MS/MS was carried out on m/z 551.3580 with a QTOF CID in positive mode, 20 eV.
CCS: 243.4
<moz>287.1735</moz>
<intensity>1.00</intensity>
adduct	[2M+Na]+
formula	C15H24N2O2
